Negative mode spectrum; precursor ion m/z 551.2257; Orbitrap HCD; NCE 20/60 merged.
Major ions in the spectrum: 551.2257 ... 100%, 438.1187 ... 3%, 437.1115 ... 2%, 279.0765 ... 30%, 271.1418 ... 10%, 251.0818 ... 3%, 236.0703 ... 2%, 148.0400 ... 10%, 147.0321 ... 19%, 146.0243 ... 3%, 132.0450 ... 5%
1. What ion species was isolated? [M-H]-
2. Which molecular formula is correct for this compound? C30H31F3N4O3
3. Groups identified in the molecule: amide, lactam, tertiary amine, benzene ring, piperazine, trifluoromethyl
4. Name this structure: DDR1-IN-1
5. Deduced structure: CCN1CCN(Cc2ccc(C(=O)Nc3ccc(C)c(Oc4ccc5c(c4)CC(=O)N5)c3)cc2C(F)(F)F)CC1
